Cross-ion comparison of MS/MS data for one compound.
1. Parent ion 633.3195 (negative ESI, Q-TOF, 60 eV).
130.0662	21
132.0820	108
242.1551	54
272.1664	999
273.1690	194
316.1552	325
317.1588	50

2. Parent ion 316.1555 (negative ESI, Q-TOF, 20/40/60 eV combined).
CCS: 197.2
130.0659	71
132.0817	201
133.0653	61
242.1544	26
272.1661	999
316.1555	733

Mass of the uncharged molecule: 317.1634 from 633.3195 as [2M-H]-; 317.1628 from 316.1555 as [M-H]-.
{"formula": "C18H23NO4", "fragments": "from the [M-H]- precursor, 272.1661 C17H22NO2-; 133.0653 C9H9O-; 132.0817 C9H10N-; 130.0659 C9H8N-", "smiles": "CCC1OCCCC1C(=O)N1CCc2c(cccc2C(=O)O)C1", "name": "2-(2-ethyloxane-3-carbonyl)-1,2,3,4-tetrahydroisoquinoline-5-carboxylic acid"}
